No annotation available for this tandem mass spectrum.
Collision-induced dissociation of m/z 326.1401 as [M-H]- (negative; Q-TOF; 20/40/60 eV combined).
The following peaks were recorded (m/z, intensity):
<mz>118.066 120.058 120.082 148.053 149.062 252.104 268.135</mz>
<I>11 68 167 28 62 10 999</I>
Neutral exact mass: 327.1471. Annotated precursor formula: C19H20NO4-. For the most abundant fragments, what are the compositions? 268.135 C17H18NO2-; 120.082 C8H10N-; 120.058 C8H8O-. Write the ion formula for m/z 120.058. C8H8O-. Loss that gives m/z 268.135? C2H2O2. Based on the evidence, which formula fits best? C19H21NO4. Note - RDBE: 10. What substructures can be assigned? carboxylic acid, amide, benzene ring. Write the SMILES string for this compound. Cc1ccc(N(C)C(=O)c2cc(C)c(OCC(=O)O)c(C)c2)cc1. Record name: 2-{2,6-dimethyl-4-[methyl(4-methylphenyl)carbamoyl]phenoxy}acetic acid.
